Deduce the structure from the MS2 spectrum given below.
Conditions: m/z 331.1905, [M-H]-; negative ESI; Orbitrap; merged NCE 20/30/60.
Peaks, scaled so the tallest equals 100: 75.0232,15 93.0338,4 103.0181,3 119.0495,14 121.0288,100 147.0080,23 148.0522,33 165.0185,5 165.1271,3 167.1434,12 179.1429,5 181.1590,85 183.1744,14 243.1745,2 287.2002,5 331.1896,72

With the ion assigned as [M-H]-, the free molecule has mass 331.1905 + 1.0073 = 332.1978.
Against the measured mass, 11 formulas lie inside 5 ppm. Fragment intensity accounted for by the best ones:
C14H29N4O3P +0.1 ppm, 88%
C13H25FN6O3 +1.7 ppm, 89%
C20H28O4 -3.0 ppm, 99%
The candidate C20H28O4 wins on explained fragment intensity; error -3.0 ppm, RDBE 7.
Peak-by-peak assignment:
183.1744 C12H23O-, loss of C8H4O3
181.1590 C12H21O-, loss of C8H6O3
148.0522 C9H8O2-, loss of C11H19O2
147.0080 C8H3O3-, loss of C12H24O
121.0288 C7H5O2-, loss of C13H22O2
119.0495 C8H7O-, loss of C12H20O3
75.0232 C6H3-, loss of C14H24O4
It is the C20H28O4 compound drawn as CCCCC1CCC(C(C)OC(=O)c2ccccc2C(=O)O)CC1.
